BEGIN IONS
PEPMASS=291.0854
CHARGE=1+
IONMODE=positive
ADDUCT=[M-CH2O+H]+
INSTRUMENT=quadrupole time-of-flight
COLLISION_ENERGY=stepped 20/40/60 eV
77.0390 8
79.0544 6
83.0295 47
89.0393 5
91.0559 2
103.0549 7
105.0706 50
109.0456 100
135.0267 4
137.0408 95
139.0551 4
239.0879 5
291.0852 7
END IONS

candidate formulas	C17H17FO3S (+1.4 ppm), C12H20N2O4S2 (+7.0 ppm), C12H15F3N4OS (-9.9 ppm); 79 CHNOPSFCl formulas within 10 ppm
formula	C17H17FO3S
smiles	O=S(CCc1ccccc1)Cc1cc(F)cc2c1OCOC2
name	6-fluoro-8-[(2-phenylethanesulfinyl)methyl]-2,4-dihydro-1,3-benzodioxine
